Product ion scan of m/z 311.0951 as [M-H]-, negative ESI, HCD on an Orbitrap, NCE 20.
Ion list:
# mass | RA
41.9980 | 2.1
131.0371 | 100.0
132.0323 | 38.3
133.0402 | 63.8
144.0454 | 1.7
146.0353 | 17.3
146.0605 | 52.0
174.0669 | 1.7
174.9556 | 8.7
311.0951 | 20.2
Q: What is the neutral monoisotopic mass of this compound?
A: 312.1023
Q: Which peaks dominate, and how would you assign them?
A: 146.0605 C9H8NO-, 146.0353 C7H4N3O-
Q: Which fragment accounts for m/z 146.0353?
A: C7H4N3O-
Q: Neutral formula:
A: C16H13FN4O2
Q: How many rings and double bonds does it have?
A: 12
Q: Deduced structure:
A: CC(C(=O)Nc1ccc(F)cc1)n1nnc2ccccc2c1=O
